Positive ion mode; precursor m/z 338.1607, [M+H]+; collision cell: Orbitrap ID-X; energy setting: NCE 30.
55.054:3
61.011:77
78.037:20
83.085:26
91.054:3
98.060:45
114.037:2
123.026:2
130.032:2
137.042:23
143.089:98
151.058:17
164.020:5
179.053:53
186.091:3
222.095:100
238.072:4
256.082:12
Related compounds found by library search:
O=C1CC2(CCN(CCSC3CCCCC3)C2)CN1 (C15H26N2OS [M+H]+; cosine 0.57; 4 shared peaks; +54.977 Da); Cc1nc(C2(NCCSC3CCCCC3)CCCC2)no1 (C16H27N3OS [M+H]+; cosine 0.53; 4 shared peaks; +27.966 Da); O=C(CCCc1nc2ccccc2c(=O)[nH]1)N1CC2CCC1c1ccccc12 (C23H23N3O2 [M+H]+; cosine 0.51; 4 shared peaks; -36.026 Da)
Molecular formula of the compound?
C18H27NOS2
Structure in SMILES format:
Cc1ccc(SCCC(=O)NCCSC2CCCCC2)cc1
